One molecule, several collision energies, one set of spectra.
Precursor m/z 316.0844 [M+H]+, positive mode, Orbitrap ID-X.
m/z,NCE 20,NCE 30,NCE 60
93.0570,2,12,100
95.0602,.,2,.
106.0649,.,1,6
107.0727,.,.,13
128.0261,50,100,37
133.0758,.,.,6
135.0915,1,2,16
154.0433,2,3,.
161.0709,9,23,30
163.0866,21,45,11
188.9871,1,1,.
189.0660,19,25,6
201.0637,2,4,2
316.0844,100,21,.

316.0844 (C16H15ClN3O2+) is most intense at low collision energy but is overtaken by 93.0570 (C6H7N+) at high collision energy.
FORMULA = C16H14ClN3O2
SMILES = CN1C(=O)Cc2cc(NC(=O)Nc3cccc(Cl)c3)ccc21
